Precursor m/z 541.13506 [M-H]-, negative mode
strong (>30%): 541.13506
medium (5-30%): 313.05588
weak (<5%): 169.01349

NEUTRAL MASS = 542.1424
FORMULA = C27H26O12
FRAGMENTS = 313.05588 C13H13O9-
GROUPS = ester, phenol, alcohol, glycoside, benzene ring
NAME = Resveratrol 4'-(6-galloylglucoside)
SMILES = O=C(OCC1OC(Oc2ccc(C=Cc3cc(O)cc(O)c3)cc2)C(O)C(O)C1O)c1cc(O)c(O)c(O)c1
MAIN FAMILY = Polygonaceae
INSTRUMENT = Orbitrap ID-X
COLLISION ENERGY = 20% (normalized)
